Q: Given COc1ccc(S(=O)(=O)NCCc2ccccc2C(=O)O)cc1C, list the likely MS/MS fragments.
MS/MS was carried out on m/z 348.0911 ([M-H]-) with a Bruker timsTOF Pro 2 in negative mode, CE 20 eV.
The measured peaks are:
+++ over 30%: [147.045, 200.039, 304.101, 348.091]
+ up to 5%: [103.055, 185.017]
